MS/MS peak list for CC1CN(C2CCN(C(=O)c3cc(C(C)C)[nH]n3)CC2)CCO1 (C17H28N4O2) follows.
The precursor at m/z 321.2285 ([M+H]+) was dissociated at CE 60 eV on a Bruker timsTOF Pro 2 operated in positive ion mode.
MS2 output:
137.071: 100, 122.048: 13, 94.053: 6, 84.081: 2
CCS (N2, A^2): 176.3
